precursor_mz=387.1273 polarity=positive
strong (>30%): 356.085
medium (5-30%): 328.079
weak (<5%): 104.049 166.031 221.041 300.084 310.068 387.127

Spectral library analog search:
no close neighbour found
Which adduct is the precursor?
[M+H]+
Proposed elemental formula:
C22H18N4OS
Interpreted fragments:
356.085 C21H14N3OS+
Which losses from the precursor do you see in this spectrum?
CH5N (methylamine) to 356.085
Which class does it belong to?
Organosulfur compounds > Thioethers > Aryl thioethers
Best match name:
Axitinib
Translate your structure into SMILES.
CNC(=O)c1ccccc1Sc1ccc2c(C=Cc3ccccn3)n[nH]c2c1
Which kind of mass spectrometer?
Orbitrap ID-X
Energy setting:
NCE 30
